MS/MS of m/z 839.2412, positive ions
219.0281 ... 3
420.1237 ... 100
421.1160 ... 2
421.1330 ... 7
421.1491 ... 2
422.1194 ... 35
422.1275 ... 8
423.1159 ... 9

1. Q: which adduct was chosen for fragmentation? [2M+H]+
2. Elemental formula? C22H18ClN5O2
3. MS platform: Bruker timsTOF Pro 2
4. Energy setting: 40 eV
5. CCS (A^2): 286.9
